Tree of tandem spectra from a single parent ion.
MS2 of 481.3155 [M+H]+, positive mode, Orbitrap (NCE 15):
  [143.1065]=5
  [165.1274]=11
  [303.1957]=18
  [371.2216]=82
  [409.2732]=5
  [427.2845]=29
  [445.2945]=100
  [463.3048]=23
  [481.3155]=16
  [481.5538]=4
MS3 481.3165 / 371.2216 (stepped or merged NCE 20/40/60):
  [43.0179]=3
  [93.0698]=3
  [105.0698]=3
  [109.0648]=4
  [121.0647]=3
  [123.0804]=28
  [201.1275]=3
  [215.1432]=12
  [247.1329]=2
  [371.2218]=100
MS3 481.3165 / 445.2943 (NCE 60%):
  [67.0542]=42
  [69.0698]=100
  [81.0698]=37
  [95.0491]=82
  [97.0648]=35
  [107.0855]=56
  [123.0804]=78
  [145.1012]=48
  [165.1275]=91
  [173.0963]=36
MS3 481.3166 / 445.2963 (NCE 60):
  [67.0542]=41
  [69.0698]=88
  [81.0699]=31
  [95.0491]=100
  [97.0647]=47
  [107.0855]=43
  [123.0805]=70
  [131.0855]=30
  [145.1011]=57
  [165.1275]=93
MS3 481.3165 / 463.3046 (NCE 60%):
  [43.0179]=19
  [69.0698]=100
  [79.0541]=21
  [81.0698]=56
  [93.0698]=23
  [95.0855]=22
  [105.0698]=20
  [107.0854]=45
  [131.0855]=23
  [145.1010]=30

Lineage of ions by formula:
C27H45O7+, minus C4H14O3 gives C23H31O4+
C27H45O7+, minus H4O2 gives C27H41O5+
C27H45O7+, minus H4O2 gives C27H41O5+
C27H45O7+, minus H2O gives C27H43O6+
Determine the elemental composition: C27H44O7. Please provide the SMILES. CC(C)(O)CCC(O)C(C)(O)C1CCC2(O)C3=CC(=O)C4CC(O)C(O)CC4(C)C3CCC12C. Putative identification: 20-HYDROXYECDYSONE. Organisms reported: Rhaponticum carthamoides, Ajuga reptans, Rhaponticum integrifolium and 96 more.
